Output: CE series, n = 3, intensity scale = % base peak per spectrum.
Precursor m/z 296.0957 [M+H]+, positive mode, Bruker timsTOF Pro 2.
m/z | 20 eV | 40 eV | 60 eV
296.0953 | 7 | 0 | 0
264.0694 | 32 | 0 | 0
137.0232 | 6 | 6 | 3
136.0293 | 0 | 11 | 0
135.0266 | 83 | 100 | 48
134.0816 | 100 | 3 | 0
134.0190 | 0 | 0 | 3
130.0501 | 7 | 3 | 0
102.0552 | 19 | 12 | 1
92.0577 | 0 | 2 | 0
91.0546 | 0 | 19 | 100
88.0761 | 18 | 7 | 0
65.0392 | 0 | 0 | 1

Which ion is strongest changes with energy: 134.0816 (C5H12NO3+) at the low end, 91.0546 (C7H7+) at the high end.
1. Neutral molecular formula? C14H17NO4S
2. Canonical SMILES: COCCN(CC(=O)O)C(=O)C1CSc2ccccc21
3. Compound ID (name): 2-[1-(2,3-dihydro-1-benzothiophen-3-yl)-N-(2-methoxyethyl)formamido]acetic acid
